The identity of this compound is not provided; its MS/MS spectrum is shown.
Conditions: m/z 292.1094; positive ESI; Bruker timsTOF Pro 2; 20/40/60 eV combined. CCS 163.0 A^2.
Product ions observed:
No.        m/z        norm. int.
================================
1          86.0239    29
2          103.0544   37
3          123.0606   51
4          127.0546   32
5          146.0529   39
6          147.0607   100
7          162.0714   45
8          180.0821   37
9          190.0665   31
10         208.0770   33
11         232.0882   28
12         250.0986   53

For [M+H]+ the neutral molecule weighs 292.1094 - 1.0073 = 291.1021.
At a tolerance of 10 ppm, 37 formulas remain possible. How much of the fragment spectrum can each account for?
C14H14FN3O3 +0.7 ppm, 100%
C8H15FN7O2P +4.2 ppm, 81%
C10H10FN9O +9.9 ppm, 66%
The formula C14H14FN3O3 best accounts for the observed fragments, at +0.7 ppm and RDBE 9.
Assign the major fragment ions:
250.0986 C12H13FN3O2+, loss of C2H2O
180.0821 C10H11FNO+, loss of C4H4N2O2
162.0714 C10H9FN+, loss of C4H6N2O3
147.0607 C10H8F+, loss of C4H7N3O3
146.0529 C10H7F+, loss of C4H8N3O3
123.0606 C8H8F+, loss of C6H7N3O3
103.0544 C8H7+, loss of C6H8FN3O3
Structural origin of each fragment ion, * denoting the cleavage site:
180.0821 *N1CC(O)CC1c1cccc(F)c1
162.0714 *C1CC(c2cccc(F)c2)N(*)C1
123.0606 *CC(*)c1cccc(F)c1
Compound: Cc1nc(C(=O)N2CC(O)CC2c2cccc(F)c2)no1; Formula: C14H14FN3O3
